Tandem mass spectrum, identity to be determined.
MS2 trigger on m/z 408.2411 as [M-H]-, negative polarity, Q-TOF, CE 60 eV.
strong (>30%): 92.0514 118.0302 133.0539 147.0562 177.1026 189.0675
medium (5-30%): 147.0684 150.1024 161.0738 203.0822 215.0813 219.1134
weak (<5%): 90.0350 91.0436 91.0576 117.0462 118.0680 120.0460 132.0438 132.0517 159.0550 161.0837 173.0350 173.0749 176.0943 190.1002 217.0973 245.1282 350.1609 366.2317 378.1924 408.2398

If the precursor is [M-H]-, then M = 408.2411 + 1.0073 = 409.2484 Da.
Formula: C23H31N5O2, +1.5 ppm, RDBE 11 (one of 36 candidates at 10 ppm).
Peak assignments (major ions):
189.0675 C10H9N2O2-, loss of C13H21N3
177.1026 C10H13N2O-, loss of C13H17N3O
147.0562 C8H7N2O-, loss of C15H23N3O
118.0302 C7H4NO-, loss of C16H26N4O
92.0514 C6H6N-, loss of C17H24N4O2
These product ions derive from CCCN(C(=O)c1ccc(NC(C)=O)cc1)C1CCN(c2cc(C)nc(C)n2)CC1, molecular formula C23H31N5O2.
